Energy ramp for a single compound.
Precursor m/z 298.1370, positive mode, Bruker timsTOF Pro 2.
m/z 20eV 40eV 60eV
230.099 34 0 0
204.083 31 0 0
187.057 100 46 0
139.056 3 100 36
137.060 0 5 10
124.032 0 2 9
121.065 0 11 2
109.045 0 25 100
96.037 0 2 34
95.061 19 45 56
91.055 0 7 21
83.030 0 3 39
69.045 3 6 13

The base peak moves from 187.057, C9H9F2O2+, at the lowest energy to 109.045, C7H6F+, at the highest.
Q: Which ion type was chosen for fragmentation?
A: [M+H]+
Q: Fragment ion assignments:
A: 230.099 C11H14F2NO2+, 204.083 C9H12F2NO2+, 187.057 C9H9F2O2+, 139.056 C8H8FO+, 137.060 C8H9O2+, 121.065 C8H9O+, 109.045 C7H6F+, 95.061 C5H7N2+
Q: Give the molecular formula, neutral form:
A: C14H17F2N3O2
Q: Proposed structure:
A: c1cnc(C(C)NCc2cc(OC)ccc2OC(F)F)[nH]1
Q: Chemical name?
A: {[2-(difluoromethoxy)-5-methoxyphenyl]methyl}[1-(1H-imidazol-2-yl)ethyl]amine
